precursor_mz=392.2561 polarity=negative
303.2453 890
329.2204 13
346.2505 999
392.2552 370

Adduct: [M+HCOO]-
Candidate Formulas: C17H34FN3O3 (-1.5 ppm), C20H33N3O2 (+1.8 ppm), C13H30FN9O (+6.2 ppm); 12 CHNOPSFCl formulas within 10 ppm
Formula: C20H33N3O2
Precursor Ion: C21H34N3O4-
Name: N-[2-(4-tert-butyl-2,6-dimethylphenyl)ethyl]-2-(carbamoylamino)-3-methylbutanamide
Smiles: O=C(N)NC(C(=O)NCCc1c(C)cc(C(C)(C)C)cc1C)C(C)C
Instrument: Bruker timsTOF Pro 2
Collision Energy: 20 eV
Ccs: 206.7
